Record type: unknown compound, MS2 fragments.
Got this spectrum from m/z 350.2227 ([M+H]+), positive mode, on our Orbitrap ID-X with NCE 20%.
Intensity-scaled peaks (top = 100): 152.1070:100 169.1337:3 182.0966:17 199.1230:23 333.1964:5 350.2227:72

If [M+H]+ is correct, the neutral compound is 350.2227 - 1.0073 = 349.2154 Da.
Q: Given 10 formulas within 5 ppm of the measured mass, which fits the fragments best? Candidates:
C22H27N3O 0.0 ppm, 100%
C12H25F2N9O +1.2 ppm, 100%
C19H28FN3O2 -3.2 ppm, 85%
Equal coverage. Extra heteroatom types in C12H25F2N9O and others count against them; C22H27N3O stands (0.0 ppm, RDBE 11).
Main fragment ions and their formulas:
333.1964 C22H25N2O+, loss of ammonia (H3N)
199.1230 C13H15N2+, loss of C9H13NO
182.0966 C13H12N+, loss of C9H16N2O
169.1337 C9H17N2O+, loss of C13H11N
152.1070 C9H14NO+, loss of C13H14N2
Substructures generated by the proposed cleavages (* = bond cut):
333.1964 *C1CCC(*)CC(CC(=O)NC(C)c2ccc(-c3ccncc3)cc2)C1
199.1230 *NC(C)c1ccc(-c2ccncc2)cc1
182.0966 *C(C)c1ccc(-c2ccncc2)cc1
169.1337 *NC(=O)CC1CC2CCC(C1)N2
All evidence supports C22H27N3O with the connectivity c1cnccc1-c1ccc(C(C)NC(=O)CC2CC3CCC(C2)N3)cc1.
